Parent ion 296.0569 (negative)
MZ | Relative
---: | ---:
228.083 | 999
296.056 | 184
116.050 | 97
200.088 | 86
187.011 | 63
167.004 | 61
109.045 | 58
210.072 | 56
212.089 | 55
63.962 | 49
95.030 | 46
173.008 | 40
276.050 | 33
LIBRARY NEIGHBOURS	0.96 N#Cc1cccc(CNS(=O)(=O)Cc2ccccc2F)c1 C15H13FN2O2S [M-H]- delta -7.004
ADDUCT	[M-H]-
CANDIDATE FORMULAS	C14H13F2NO2S (+2.3 ppm), C14H16FNOS2 (-5.2 ppm), C10H20NO3PS2 (+6.6 ppm), C14H10F3NO3 (+9.8 ppm), C20H11NS (+10.0 ppm); 47 CHNOPSFCl formulas within 10 ppm
FORMULA	C14H13F2NO2S
GROUPS	sulfonamide; benzene ring; aryl fluoride
SMILES	O=S(=O)(Cc1ccccc1F)NCc1ccc(F)cc1
INSTRUMENT	Bruker timsTOF Pro 2
COLLISION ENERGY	20/40/60 eV combined
CCS	163.7
